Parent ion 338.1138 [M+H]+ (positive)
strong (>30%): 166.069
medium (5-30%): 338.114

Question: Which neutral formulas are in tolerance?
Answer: C16H17F2N3OS (+1.4 ppm), C15H16FN3O5 (-2.6 ppm), C21H14F3N (-3.9 ppm), C15H19N3O4S (-9.2 ppm); 72 CHNOPSFCl formulas within 10 ppm
Question: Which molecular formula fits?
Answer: C16H17F2N3OS
Question: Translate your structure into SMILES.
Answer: Cc1csc(C2(NC(=O)c3ccc(C(F)F)nc3)CCCC2)n1
Question: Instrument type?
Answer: Bruker timsTOF Pro 2
Question: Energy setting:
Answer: 20 eV
Question: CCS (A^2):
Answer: 179.3
